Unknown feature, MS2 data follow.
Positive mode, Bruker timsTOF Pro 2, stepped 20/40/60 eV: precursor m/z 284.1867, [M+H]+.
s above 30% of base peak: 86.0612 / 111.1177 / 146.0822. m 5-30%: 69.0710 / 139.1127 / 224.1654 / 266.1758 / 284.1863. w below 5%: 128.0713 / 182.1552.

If [M+H]+ is correct, the neutral compound is 284.1867 - 1.0073 = 283.1794 Da.
Mass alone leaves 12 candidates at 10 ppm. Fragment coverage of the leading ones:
C8H25N7O2S +1.3 ppm, 57%
C15H25NO4 +3.8 ppm, 100%
C9H26N5O3P +7.4 ppm, 97%
C8H22FN7O3 +9.2 ppm, 96%
Highest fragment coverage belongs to C15H25NO4, which deviates by +3.8 ppm and has RDBE 4.
Fragment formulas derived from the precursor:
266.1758 C15H24NO3+, loss of water (H2O)
146.0822 C6H12NO3+, loss of C9H14O
111.1177 C8H15+, loss of C7H11NO4
86.0612 C4H8NO+, loss of C11H18O3
69.0710 C5H9+, loss of C10H17NO4
Assign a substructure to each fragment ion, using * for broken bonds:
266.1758 *C(=O)CC1COCCN1C(=O)C1CCC(CC)CC1
146.0822 *N1CCOCC1CC(=O)O
111.1177 *C1CCC(CC)CC1
86.0612 *C1COCCN1*
Result: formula C15H25NO4, SMILES CCC1CCC(C(=O)N2CCOCC2CC(=O)O)CC1
